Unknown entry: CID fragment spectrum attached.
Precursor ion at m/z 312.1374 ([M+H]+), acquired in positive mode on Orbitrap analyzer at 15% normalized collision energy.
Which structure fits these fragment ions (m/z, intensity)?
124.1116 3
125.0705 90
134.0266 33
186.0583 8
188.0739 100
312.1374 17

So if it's [M+H]+, the molecule itself is 312.1374 - 1.0073 = 311.1301 Da.
17 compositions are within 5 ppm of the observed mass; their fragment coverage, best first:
C14H21N3O3S -0.8 ppm, 100%
C12H15F2N7O -1.6 ppm, 100%
C8H22N7O2PS +2.5 ppm, 100%
C11H22FN3O4S -4.4 ppm, 100%
NOTE: C14H21N3O3S and C12H15F2N7O tie on coverage -> reporting C14H21N3O3S (-0.8 ppm, RDBE 6)
Fragment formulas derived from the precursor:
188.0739 C8H14NO2S+, loss of C6H8N2O
186.0583 C8H12NO2S+, loss of C6H10N2O
134.0266 C4H8NO2S+, loss of C10H14N2O
125.0705 C6H9N2O+, loss of C8H13NO2S
Fragment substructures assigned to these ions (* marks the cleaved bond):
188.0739 *C1CCN(S(=O)(=O)C2CC2)CC1
186.0583 *C1CCN(S(=O)(=O)C2CC2)CC1
125.0705 *Oc1ncc(CC)cn1
Correct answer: CCc1cnc(OC2CCN(S(=O)(=O)C3CC3)CC2)nc1 with formula C14H21N3O3S
